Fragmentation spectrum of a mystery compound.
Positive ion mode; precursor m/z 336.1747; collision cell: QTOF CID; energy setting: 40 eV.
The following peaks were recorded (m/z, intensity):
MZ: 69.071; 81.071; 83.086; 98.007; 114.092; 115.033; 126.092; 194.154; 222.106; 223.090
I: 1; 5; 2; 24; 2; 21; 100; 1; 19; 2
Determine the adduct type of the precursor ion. [M+H]+. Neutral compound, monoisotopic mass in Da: 335.1667. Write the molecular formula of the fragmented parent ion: C17H26N3O2S+. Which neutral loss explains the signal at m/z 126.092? C10H14N2OS. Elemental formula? C17H25N3O2S. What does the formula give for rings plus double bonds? 7. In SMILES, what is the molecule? O=C(NCc1cscn1)C1CCC(NC(=O)C2CCCC2)CC1.
